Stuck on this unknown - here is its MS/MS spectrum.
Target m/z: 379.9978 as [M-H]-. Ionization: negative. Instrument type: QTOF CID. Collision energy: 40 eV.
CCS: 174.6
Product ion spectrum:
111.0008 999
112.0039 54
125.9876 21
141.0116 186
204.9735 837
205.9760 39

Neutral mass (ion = [M-H]-): 379.9978 + 1.0073 = 381.0051 Da.
Taking C14H11ClF3NO4S from the 174 candidates at 10 ppm (+0.4 ppm error, RDBE 8).
The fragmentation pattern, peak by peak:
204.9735 C7H6ClO3S-, loss of C7H4F3NO
141.0116 C7H6ClO-, loss of C7H4F3NO3S
111.0008 C6H4Cl-, loss of C8H6F3NO4S
Substructure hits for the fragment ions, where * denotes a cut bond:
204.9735 *S(=O)(=O)c1ccc(OC)c(Cl)c1
141.0116 *c1ccc(OC)c(Cl)c1
111.0008 *c1ccc(*)c(Cl)c1
Conclusion: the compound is COc1ccc(S(=O)(=O)Nc2cc(C(F)(F)F)ccc2O)cc1Cl, formula C14H11ClF3NO4S.
Isomers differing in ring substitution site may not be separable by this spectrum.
